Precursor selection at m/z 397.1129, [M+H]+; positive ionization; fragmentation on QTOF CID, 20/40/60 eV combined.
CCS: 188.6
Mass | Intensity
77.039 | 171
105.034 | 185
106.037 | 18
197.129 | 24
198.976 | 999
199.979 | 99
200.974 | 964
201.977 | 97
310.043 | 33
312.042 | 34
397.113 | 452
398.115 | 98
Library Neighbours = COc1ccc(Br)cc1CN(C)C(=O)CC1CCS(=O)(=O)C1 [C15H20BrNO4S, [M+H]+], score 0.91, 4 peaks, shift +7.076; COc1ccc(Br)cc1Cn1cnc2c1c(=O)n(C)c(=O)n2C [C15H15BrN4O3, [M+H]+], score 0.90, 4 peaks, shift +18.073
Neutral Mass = 396.1049
Formula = C18H25BrN2O3
Fragments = 310.043 C14H17BrNO2+, 198.976 C8H8BrO+, 105.034 C7H5O+, 77.039 C6H5+
Neutral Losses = C4H9NO (morpholine) to 310.043
Groups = amide; methoxy; tertiary amine; benzene ring; piperidine; morpholine; aryl bromide
Name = 4-{1-[(3-bromo-4-methoxyphenyl)methyl]piperidine-3-carbonyl}morpholine
Smiles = COc1ccc(CN2CCCC(C(=O)N3CCOCC3)C2)cc1Br
